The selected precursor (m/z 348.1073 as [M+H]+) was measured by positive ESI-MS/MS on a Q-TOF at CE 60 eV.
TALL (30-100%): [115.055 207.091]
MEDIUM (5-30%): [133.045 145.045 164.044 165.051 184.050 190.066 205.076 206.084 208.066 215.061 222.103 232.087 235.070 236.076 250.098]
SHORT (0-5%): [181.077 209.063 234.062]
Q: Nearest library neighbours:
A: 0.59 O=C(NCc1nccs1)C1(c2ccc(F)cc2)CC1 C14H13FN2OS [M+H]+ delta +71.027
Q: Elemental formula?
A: C16H12F3N5O
Q: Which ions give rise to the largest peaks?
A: 165.051 C10H7F2+; 145.045 C10H6F+; 115.055 C9H7+
Q: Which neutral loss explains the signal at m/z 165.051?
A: C6H6FN5O
Q: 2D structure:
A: c12cc(C(=O)NC3(C(F)(F)F)CCc4ccccc43)ccn1nnn2
Q: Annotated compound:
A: N-[1-(trifluoromethyl)-2,3-dihydro-1H-inden-1-yl]-[1,2,3,4]tetrazolo[1,5-a]pyridine-7-carboxamide
